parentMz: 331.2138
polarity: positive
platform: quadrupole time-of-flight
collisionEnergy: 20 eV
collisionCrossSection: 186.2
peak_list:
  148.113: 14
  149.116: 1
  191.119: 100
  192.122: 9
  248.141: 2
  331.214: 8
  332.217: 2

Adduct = [M+H]+
Formula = C18H26N4O2
Precursor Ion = C18H27N4O2+
Fragments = 191.119 C11H15N2O+; 148.113 C10H14N+
Smiles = Cc1cccnc1C(NC(=O)N1CC(=O)N(CC2CC2)C1)C(C)C
